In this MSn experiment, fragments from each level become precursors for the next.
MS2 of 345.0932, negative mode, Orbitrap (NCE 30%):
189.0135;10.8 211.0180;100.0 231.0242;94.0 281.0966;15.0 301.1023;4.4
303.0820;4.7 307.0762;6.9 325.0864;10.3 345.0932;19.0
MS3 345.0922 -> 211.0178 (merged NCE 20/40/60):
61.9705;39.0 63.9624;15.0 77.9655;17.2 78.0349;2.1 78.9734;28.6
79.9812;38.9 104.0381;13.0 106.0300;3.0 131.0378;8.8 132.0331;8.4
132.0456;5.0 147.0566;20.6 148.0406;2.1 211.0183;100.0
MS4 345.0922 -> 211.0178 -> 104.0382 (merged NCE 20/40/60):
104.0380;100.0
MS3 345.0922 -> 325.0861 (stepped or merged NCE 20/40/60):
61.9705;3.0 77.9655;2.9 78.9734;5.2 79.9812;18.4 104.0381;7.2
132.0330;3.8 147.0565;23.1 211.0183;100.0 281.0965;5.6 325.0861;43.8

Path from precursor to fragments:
C14H18FN2O5S- -(C6H11FO2)-> C8H7N2O3S-
C14H18FN2O5S- -(FH)-> C14H17N2O5S-
{"adduct": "[M-H]-", "formula": "C14H19FN2O5S", "smiles": "CC(=O)Nc1cc(S(=O)(=O)NC(C)(C)CCC(=O)O)ccc1F"}
